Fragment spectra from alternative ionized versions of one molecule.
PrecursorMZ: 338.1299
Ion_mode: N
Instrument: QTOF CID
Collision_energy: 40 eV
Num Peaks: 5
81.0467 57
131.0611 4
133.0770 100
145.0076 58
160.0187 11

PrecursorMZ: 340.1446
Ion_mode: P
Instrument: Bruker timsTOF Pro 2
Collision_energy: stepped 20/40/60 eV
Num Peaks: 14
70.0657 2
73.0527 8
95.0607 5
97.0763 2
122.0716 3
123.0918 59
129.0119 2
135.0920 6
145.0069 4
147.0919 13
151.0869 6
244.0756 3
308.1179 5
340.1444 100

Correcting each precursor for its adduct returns 339.1372 from 338.1299 as [M-H]-; 339.1373 from 340.1446 as [M+H]+.
1. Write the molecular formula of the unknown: C14H21N5O3S
2. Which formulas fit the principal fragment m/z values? from the [M+H]+ precursor, 151.0869 C8H11N2O+, 147.0919 C9H11N2+, 135.0920 C8H11N2+, 123.0918 C7H11N2+, 95.0607 C5H7N2+
3. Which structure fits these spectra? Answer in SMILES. COC1CC(c2nc(C)c(C)[nH]2)N(S(=O)(=O)c2ccnn2C)C1
